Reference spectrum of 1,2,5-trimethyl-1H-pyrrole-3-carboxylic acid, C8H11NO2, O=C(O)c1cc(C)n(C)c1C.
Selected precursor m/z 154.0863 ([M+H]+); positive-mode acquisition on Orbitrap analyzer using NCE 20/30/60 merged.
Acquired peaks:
1) 41.038 [2]
2) 67.054 [3]
3) 68.049 [2]
4) 80.049 [4]
5) 93.070 [4]
6) 94.065 [48]
7) 95.073 [29]
8) 108.080 [14]
9) 109.088 [3]
10) 110.096 [100]
11) 136.076 [7]
12) 154.086 [13]
